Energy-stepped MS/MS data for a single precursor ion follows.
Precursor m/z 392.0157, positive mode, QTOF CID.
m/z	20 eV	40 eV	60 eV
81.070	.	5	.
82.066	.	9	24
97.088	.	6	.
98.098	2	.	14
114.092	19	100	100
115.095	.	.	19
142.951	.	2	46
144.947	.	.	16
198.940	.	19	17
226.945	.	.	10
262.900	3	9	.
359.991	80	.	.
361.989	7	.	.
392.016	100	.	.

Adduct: [M+H]+
Fragments: 359.991 C13H15BrNO4S+, 198.940 C7H4BrO2+, 114.092 C6H12NO+, 98.098 C6H12N+, 82.066 C5H8N+
Formula: C14H18BrNO5S
Smiles: COC1CCN(S(=O)(=O)c2ccc(C(=O)O)cc2Br)CC1C
